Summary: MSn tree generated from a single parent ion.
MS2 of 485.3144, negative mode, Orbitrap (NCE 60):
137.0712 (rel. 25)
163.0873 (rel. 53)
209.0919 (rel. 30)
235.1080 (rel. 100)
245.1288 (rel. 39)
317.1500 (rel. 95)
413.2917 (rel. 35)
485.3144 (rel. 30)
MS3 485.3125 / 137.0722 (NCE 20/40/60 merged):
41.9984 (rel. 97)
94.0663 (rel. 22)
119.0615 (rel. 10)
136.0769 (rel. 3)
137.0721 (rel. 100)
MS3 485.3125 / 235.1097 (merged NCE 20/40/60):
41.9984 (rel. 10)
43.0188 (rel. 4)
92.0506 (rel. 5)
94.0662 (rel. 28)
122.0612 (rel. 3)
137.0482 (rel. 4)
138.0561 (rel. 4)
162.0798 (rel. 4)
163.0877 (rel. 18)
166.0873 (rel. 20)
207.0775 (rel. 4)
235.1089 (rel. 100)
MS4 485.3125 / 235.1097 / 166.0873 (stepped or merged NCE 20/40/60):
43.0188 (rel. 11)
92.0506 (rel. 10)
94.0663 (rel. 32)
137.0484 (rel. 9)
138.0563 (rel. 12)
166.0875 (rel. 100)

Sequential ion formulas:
C27H41N4O4-, minus C20H32N2O3 gives C7H9N2O-
C27H41N4O4-, minus C15H26N2O gives C12H15N2O3-, minus C3H3NO gives C9H12NO2-
{"adduct": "[M-H]-", "formula": "C27H42N4O4", "smiles": "CCOC(=O)c1c(C)[nH]c(C(=O)N2CCC(CC(=O)N3CCN(C4CCCCC4)CC3)CC2)c1C"}
